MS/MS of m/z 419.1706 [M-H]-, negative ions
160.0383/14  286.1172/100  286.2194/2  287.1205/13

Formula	C21H23F3N4O2
Smiles	O=C(CN1CCN(C(=O)NCc2ccccc2)CC1)Nc1ccccc1C(F)(F)F
Instrument	Bruker timsTOF Pro 2
Collision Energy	40 eV
Ccs	199.2
